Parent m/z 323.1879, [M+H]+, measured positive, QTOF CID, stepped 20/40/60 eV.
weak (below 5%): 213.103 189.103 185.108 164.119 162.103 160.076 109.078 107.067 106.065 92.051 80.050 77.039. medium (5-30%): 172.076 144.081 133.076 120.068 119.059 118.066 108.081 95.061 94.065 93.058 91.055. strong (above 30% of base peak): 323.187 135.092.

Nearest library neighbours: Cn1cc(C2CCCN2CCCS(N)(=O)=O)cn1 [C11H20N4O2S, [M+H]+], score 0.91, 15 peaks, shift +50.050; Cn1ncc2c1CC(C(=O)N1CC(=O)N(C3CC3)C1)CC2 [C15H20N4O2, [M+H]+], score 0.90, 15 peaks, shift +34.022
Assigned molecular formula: C19H22N4O
Fragment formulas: 135.092 C8H11N2+, 133.076 C8H9N2+, 118.066 C8H8N+, 108.081 C7H10N+, 95.061 C5H7N2+, 94.065 C6H8N+, 93.058 C6H7N+, 91.055 C7H7+
Canonical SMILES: Cc1ccc(-c2cc(CN3CCCC3c3cnn(C)c3)on2)cc1
Known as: 5-{[2-(1-methyl-1H-pyrazol-4-yl)pyrrolidin-1-yl]methyl}-3-(4-methylphenyl)-1,2-oxazole
